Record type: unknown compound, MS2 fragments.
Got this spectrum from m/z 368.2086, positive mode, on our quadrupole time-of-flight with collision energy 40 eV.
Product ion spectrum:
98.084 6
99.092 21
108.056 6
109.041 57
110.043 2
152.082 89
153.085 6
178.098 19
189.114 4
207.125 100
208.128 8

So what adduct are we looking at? [M+H]+
Molecular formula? C20H25N5O2
Substructure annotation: amide; tertiary amine; benzene ring; piperazine; pyrazole
Structure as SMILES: Cc1cc(C(=O)N2CCN(CC(=O)N3CCCc4ccccc43)CC2)[nH]n1
